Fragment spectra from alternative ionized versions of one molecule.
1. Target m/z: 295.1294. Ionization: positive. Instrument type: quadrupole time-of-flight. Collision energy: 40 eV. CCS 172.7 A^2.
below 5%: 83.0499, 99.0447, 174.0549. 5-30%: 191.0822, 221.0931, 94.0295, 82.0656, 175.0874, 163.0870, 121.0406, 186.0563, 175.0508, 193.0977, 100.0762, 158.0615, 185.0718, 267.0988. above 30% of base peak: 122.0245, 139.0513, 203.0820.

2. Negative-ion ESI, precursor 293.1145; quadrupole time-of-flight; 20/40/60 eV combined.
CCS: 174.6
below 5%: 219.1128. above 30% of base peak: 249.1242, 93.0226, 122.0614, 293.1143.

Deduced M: 294.1221 from 295.1294 as [M+H]+; 294.1218 from 293.1145 as [M-H]-.
{"formula": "C14H18N2O5", "fragments": "from the [M-H]- precursor, 249.1242 C13H17N2O3-; 122.0614 C7H8NO-; 93.0226 C5H3NO-", "smiles": "CCOc1cc(C(=O)NC2(C(=O)O)CCOCC2)ccn1"}
